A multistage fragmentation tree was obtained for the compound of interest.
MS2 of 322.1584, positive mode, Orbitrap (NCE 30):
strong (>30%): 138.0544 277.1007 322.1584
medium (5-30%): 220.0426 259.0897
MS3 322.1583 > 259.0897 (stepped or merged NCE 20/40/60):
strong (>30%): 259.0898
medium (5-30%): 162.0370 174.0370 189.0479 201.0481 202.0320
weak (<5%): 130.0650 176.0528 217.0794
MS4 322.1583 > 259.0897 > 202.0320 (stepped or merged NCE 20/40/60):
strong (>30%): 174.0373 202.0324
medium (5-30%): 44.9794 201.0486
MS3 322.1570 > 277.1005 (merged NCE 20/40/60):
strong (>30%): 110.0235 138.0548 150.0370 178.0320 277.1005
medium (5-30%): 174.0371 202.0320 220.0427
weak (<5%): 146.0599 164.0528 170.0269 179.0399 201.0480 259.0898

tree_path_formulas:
C16H24N3O2S+ -(C2H9NO)-> C14H15N2OS+ -(C3H7N)-> C11H8NOS+
C16H24N3O2S+ -(C2H7N)-> C14H17N2O2S+
Adduct: [M+H]+
Formula: C16H23N3O2S
Smiles: Cc1ccc2c(c1)NC(=O)C(CC(=O)NCCCN(C)C)S2
